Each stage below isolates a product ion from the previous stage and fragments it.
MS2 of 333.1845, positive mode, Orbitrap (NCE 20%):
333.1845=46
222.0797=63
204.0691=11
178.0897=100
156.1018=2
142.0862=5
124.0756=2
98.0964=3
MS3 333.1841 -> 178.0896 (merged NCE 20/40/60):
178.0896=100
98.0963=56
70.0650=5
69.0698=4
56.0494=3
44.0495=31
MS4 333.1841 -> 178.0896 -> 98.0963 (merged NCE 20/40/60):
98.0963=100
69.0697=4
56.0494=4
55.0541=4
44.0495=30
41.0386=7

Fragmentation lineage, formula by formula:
C15H29N2O4S+ -(C8H13NO2)-> C7H16NO2S+ -(CH4O2S)-> C6H12N+
State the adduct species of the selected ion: [M+H]+
Suggest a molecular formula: C15H28N2O4S
Can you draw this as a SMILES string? CS(=O)(=O)C1CCCN(C(=O)NCCC2CCOCC2)CC1
